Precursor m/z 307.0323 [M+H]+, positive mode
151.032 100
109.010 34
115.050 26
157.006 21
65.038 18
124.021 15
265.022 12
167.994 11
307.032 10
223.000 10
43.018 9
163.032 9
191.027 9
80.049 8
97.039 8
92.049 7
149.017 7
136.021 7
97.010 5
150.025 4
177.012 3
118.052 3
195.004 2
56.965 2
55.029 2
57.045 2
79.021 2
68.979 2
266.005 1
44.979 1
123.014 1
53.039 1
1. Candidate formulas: C12H10N4O2S2 (+1.7 ppm), C7H5F3N8OS (-2.9 ppm), C11H12ClFN2O3S (+3.0 ppm), C22H7Cl (+4.6 ppm); 44 CHNOPSFCl formulas within 5 ppm
2. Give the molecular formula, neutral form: C12H10N4O2S2
3. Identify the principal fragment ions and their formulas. 265.022 C10H9N4OS2+, 223.000 C9H7N2OS2+, 157.006 C5H5N2O2S+, 151.032 C7H7N2S+, 43.018 C2H3O+
4. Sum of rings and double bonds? 10
5. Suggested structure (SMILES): Cc1nnc(SCC(=O)Nc2nc3ccccc3s2)o1
6. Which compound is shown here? N-(1,3-benzothiazol-2-yl)-2-[(5-methyl-1,3,4-oxadiazol-2-yl)sulfanyl]acetamide
7. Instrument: Orbitrap ID-X, MSn scans merged into one pseudo-MS2
8. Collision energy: merged NCE 20/30/40/60
